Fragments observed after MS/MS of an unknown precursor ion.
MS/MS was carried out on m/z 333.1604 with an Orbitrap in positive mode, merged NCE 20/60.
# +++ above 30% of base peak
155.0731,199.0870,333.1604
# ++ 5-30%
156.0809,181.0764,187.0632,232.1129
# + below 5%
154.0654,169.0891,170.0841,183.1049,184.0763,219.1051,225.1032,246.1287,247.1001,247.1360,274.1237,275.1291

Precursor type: [M+H]+
Composition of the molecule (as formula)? C21H20N2O2
Structure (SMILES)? COc1cccc(C(C)NC(=O)c2ccc(-c3ccncc3)cc2)c1
Give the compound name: ROCK inhibitor-2
